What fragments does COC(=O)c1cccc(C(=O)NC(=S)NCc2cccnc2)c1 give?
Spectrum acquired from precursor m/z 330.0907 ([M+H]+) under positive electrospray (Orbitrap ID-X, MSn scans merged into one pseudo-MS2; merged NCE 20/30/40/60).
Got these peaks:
65.0385,9 66.0463,7 67.0415,7
80.0493,6 [C5H6N+] 92.0494,13 [C6H6N+] 93.0572,100 [C6H7N+]
109.0759,7 [C6H9N2+] 151.0323,66 [C7H7N2S+] 180.0655,2 [C9H10NO3+]
330.0904,9 [C16H16N3O3S+]
